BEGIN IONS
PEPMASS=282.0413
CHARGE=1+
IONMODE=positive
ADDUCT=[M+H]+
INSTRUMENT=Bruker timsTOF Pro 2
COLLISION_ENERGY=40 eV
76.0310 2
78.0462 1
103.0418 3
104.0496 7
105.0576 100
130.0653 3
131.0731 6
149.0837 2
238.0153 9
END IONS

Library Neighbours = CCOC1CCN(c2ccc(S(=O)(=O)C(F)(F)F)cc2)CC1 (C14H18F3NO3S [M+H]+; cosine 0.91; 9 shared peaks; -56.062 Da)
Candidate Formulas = C10H8ClF4N3 (-0.9 ppm), C10H10F3NO3S (+2.4 ppm), C8H12F5NS2 (+3.2 ppm), C9H8N5O4P (+9.4 ppm), C7H14F3NO3S2 (-9.6 ppm); 41 CHNOPSFCl formulas within 10 ppm
Formula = C10H10F3NO3S
Precursor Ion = C10H11F3NO3S+
Fragments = 238.0153 C8H7F3NO2S+, 131.0731 C9H9N+, 105.0576 C7H7N+, 104.0496 C7H6N+, 103.0418 C7H5N+
Smiles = O=S(=O)(c1ccc(N2CC(O)C2)cc1)C(F)(F)F
